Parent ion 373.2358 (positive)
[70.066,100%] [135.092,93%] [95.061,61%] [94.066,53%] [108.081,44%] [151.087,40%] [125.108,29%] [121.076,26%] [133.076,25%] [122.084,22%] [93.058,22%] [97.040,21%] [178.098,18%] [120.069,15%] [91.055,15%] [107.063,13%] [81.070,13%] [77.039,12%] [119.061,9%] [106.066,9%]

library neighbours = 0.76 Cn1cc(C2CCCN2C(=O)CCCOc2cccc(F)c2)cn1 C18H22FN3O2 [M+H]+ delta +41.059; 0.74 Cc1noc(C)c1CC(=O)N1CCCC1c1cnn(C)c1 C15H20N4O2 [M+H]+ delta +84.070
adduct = [M+H]+
formula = C19H28N6O2
diagnostic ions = 70.066 = pyrrolinium (proline/pyrrolidine immonium)
groups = urea; pyrrolidine; pyrazole
smiles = C(=O)(NC(C)c1nc(C2CCCCC2)no1)N1CCCC1c1cnn(C)c1
instrument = Bruker timsTOF Pro 2
collision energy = 60 eV
ccs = 195.6
